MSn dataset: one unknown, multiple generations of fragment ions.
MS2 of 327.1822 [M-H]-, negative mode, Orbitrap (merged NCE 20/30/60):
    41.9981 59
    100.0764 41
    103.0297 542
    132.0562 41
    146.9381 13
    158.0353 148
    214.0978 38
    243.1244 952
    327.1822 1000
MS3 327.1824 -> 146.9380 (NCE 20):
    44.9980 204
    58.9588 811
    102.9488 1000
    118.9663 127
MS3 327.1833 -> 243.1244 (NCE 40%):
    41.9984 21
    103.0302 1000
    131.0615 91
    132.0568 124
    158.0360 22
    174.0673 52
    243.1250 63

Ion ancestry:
C18H23N4O2- -(C5H8O)-> C13H15N4O-
Q: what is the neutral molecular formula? C18H24N4O2
Give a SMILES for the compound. CCC(C)C(=O)N1CCCC(C(=O)NCc2ccnc(C#N)c2)C1
